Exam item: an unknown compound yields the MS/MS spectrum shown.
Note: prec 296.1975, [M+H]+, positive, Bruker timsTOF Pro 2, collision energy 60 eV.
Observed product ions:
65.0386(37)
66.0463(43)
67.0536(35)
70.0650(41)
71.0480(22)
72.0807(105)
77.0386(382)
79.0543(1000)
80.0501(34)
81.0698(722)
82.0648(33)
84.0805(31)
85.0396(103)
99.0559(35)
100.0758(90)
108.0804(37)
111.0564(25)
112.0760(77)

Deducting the [M+H]+ adduct from the precursor gives 296.1975 - 1.0073 = 295.1902 Da.
formula_candidates=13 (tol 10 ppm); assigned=C15H25N3O3; error=+2.1 ppm; rdbe=5
Fragment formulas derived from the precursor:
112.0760 C6H10NO+, loss of C9H16N2O2
100.0758 C5H10NO+, loss of C10H16N2O2; methylene-morpholinium
85.0396 C3H5N2O+, loss of C12H21NO2
81.0698 C6H9+, loss of C9H17N3O3
79.0543 C6H7+, loss of C9H19N3O3
77.0386 C6H5+, loss of C9H21N3O3
72.0807 C4H10N+, loss of C11H16N2O3
These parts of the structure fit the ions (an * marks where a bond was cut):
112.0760 *CN1CC(*)OC(C)C1
100.0758 *C1CN(*)CC(C)O1
85.0396 *c1nnc(C)o1
81.0698 *CC1(C*)CCC1
All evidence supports C15H25N3O3 with the connectivity CC1CN(CC2(COC)CCC2)CC(c2nnc(C)o2)O1.
